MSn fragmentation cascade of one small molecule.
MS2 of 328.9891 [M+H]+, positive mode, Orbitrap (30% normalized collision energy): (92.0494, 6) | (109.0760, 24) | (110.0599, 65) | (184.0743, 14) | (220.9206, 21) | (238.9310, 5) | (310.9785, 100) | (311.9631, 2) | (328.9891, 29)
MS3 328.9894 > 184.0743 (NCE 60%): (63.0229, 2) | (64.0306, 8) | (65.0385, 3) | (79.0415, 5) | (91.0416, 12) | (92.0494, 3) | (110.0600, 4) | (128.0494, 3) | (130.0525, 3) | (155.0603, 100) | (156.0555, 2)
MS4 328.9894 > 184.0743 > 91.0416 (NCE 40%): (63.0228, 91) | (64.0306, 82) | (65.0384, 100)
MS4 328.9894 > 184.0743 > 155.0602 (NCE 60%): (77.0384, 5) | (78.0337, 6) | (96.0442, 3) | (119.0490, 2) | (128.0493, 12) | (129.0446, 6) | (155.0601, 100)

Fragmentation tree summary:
C10H10IN4O+ -(H2IO)-> C10H8N4+ -(C4H3N3)-> C6H5N+
C10H10IN4O+ -(H2IO)-> C10H8N4+ -(HN2)-> C10H7N2+
What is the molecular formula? C10H9IN4O. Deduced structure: O=C(NCc1ccccn1)c1[nH]ncc1I.
